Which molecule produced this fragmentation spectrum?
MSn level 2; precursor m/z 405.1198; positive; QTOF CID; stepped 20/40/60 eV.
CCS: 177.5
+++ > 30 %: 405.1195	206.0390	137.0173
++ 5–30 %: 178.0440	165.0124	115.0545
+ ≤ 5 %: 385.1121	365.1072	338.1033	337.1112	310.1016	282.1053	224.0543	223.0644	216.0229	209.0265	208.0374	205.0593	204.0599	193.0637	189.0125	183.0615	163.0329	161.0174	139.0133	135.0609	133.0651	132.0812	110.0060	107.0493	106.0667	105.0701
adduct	[M+H]+
neutral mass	404.1119
precursor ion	C19H19F2N4O2S+
fragments	385.1121 C19H18FN4O2S+; 365.1072 C19H17N4O2S+; 135.0609 C9H8F+; 133.0651 C9H9O+; 115.0545 C9H7+
neutral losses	FH (hydrogen fluoride) to 385.1121
formula	C19H18F2N4O2S
rdbe	12
groups	amide, benzene ring, thiophene, pyrimidine
smiles	Cc1nc(N)c2c(C)c(C(=O)NC3CC3c3ccc(OC(F)F)cc3)sc2n1
